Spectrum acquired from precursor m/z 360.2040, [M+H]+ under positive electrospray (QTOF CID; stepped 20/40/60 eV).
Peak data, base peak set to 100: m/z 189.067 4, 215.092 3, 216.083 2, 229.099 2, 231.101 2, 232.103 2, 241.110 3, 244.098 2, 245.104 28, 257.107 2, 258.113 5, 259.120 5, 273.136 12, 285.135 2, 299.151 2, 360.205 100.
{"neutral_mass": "359.1957", "precursor_ion": "C18H26N5O3+", "fragments": "273.136 C14H17N4O2+; 259.120 C13H15N4O2+; 245.104 C12H13N4O2+; 215.092 C11H11N4O+", "formula": "C18H25N5O3", "rdbe": "9", "groups": "alcohol; methoxy; tertiary amine; aniline nitrogen; benzene ring; piperazine; pyrimidine", "smiles": "COc1ccc(Nc2cc(N3CCN(CCO)CC3)ncn2)c(OC)c1"}
